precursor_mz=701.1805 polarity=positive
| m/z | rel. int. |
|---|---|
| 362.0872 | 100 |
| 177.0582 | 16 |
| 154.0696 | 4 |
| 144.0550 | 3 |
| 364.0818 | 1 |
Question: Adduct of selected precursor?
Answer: [2M+Na]+
Question: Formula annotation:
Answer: C16H21NO3S2
Question: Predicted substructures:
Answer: sulfone; methoxy; benzene ring; thiazole
Question: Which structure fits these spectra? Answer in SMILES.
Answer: C(C)(C)(C)c1nc(CS(=O)(=O)Cc2cccc(OC)c2)cs1
Question: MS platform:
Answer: Bruker timsTOF Pro 2
Question: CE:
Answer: 60 eV
Question: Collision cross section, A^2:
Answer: 247.7
